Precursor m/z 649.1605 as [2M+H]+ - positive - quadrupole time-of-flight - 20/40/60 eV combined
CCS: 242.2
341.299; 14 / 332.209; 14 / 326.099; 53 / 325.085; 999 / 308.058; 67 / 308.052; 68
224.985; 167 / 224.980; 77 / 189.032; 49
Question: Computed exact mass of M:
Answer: 324.0755
Question: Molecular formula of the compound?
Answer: C12H15F3N2O3S
